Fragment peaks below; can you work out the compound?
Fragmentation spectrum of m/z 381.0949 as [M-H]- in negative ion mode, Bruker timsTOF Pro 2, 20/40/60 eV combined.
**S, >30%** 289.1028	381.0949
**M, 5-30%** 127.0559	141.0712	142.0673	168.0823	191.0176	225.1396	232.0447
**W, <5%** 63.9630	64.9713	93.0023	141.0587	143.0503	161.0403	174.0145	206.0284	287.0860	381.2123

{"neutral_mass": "382.1021", "precursor_ion": "C17H21N2O4S2-", "fragments": "289.1028 C15H17N2O2S-, 232.0447 C12H10NO2S-, 191.0176 C10H7O2S-", "formula": "C17H22N2O4S2", "rdbe": "8", "groups": "sulfonamide, benzene ring, piperidine", "smiles": "CCS(=O)(=O)N1CCC(NS(=O)(=O)c2ccc3ccccc3c2)CC1"}
